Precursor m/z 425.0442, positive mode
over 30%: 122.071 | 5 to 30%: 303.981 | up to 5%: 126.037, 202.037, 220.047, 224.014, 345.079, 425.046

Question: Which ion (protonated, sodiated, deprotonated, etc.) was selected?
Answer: [M]+
Question: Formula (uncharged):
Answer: C12H19N4O7P2S+
Question: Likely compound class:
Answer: Organoheterocyclic compounds > Diazines > Pyrimidines and pyrimidine derivatives
Question: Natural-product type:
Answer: Alkaloids; Nicotinic acid alkaloids; Pyridine alkaloids
Question: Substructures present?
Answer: phosphate, thiazole, pyrimidine
Question: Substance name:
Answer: thiamine diphosphate
Question: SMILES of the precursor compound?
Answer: Cc1ncc(C[n+]2csc(CCOP(=O)(O)OP(=O)(O)O)c2C)c(N)n1
Question: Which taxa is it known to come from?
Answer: Escherichia coli, Homo sapiens
Question: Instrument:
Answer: Orbitrap ID-X
Question: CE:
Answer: 20% (normalized)
